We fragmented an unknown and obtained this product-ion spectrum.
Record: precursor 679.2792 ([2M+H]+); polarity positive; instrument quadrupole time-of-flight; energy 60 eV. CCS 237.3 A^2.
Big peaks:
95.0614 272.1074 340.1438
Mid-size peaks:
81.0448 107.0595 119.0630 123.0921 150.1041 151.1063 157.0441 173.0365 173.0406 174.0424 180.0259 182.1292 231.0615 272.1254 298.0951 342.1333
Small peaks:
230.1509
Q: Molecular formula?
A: C14H21N5O3S
Q: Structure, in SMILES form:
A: COC1CC(c2ncc[nH]2)N(S(=O)(=O)c2cnn(C(C)C)c2)C1
